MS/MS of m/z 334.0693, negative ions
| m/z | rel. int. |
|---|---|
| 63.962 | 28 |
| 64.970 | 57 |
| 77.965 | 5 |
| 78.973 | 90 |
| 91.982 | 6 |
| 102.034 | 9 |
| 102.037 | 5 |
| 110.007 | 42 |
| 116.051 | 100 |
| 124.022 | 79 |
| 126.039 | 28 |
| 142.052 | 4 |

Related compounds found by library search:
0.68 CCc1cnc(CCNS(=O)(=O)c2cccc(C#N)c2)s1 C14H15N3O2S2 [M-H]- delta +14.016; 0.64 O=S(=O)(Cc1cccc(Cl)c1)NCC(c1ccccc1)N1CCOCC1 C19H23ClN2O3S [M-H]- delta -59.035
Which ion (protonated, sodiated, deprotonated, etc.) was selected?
[M-H]-
Give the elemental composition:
C15H17N3O2S2
Enter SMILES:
c1ccc(CS(=O)(=O)NCCc2ncc(CC)s2)cc1C#N
MS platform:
Bruker timsTOF Pro 2
Energy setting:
60 eV
Collision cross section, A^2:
178.6
